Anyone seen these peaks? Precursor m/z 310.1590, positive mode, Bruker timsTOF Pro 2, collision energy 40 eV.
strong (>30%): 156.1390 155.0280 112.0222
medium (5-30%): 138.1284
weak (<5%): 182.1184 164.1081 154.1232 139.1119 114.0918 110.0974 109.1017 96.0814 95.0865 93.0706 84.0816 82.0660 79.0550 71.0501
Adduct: [M+H]+
Formula: C15H23N3O2S
Groups: urea, piperidine, thiazole
Smiles: O=C(NCCc1nccs1)N1CCC(C2CCCO2)CC1
